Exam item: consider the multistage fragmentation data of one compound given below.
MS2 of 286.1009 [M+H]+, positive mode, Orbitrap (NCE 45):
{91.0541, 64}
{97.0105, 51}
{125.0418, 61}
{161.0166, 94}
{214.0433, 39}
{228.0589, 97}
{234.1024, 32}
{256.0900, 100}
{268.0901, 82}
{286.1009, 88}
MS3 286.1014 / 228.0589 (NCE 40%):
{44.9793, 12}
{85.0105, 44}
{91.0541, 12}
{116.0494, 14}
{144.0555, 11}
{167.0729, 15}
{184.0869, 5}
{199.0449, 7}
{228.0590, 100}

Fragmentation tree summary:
C15H16N3OS+, minus C3H6O gives C12H10N3S+
FORMULA	C15H15N3OS
SMILES	c12ccccc1c(-c1nc(C3CCOCC3)cs1)n[nH]2
